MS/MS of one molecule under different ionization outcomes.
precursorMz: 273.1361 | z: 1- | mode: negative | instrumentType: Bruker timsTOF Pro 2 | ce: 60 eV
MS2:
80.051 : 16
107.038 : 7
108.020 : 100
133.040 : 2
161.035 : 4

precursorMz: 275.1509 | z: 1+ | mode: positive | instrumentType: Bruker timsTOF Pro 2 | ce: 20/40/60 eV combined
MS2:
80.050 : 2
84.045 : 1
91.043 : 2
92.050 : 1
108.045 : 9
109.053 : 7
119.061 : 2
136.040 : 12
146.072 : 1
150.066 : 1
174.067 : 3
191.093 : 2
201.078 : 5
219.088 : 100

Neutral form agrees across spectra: 274.1434 from 273.1361 as [M-H]-; 274.1436 from 275.1509 as [M+H]+.
Chemical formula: C14H18N4O2
What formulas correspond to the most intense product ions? from the [M+H]+ precursor, 219.088 C10H11N4O2+; 201.078 C10H9N4O+; 136.040 C7H6NO2+; 108.045 C6H6NO+
Connectivity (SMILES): Cc1cc(C(=O)Nc2cnn(C(C)(C)C)c2)cc(O)n1
